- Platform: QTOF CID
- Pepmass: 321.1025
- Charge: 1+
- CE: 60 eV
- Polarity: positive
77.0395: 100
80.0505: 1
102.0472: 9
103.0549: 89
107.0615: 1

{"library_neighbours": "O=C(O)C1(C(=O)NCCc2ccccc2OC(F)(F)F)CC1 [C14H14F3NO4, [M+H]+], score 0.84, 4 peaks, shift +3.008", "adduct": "[M+H]+", "candidate_formulas": "C15H22Cl2O3 (+1.9 ppm), C14H16N4O3S (+2.8 ppm), C20H17O2P (-4.4 ppm), C14H19ClF2N2S (+8.3 ppm), C9H14F2N8OS (-8.5 ppm); 73 CHNOPSFCl formulas within 10 ppm", "formula": "C14H16N4O3S", "fragments": "103.0549 C8H7+, 102.0472 C8H6+, 77.0395 C6H5+", "diagnostic_ions": "77.0395 = phenyl", "smiles": "C=Cc1ccc(S(=O)(=O)N2CC(n3cc(CO)nn3)C2)cc1"}
